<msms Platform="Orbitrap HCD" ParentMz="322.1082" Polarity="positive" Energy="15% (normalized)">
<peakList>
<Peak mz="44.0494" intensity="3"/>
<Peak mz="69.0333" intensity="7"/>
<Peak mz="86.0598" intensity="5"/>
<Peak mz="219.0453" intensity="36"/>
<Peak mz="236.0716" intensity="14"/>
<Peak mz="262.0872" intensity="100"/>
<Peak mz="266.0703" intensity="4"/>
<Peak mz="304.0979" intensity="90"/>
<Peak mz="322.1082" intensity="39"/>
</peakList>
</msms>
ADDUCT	[M+H]+
NEUTRAL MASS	321.1013
PRECURSOR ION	C16H17FNO5+
FRAGMENTS	304.0979 C16H15FNO4+, 262.0872 C14H13FNO3+, 236.0716 C12H11FNO3+, 219.0453 C12H8FO3+, 69.0333 C4H5O+
NEUTRAL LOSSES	H2O (water) to 304.0979; C2H4O2 (acetic acid) to 262.0872
FORMULA	C16H16FNO5
RDBE	9
GROUPS	carboxylic acid; amide; benzene ring; furan; aryl fluoride
SMILES	CC(CC(=O)O)NC(=O)c1ccc(COc2ccc(F)cc2)o1
